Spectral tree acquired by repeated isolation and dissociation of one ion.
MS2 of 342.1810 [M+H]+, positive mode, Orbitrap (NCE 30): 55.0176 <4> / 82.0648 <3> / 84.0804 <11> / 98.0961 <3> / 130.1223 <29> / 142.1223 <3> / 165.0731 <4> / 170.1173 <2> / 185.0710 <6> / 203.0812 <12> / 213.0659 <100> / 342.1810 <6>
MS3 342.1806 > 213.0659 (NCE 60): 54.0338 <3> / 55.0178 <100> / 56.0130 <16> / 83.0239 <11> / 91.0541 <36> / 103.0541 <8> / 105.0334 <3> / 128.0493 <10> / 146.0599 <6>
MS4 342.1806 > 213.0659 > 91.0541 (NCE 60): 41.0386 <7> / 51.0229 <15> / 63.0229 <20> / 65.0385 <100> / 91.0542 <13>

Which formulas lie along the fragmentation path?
C19H24N3O3+ -(C7H15NO)-> C12H9N2O2+
Q: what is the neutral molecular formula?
C19H23N3O3
Suggested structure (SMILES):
CCOC1CCCN(C(=O)Cn2cnc(-c3ccccc3)cc2=O)C1
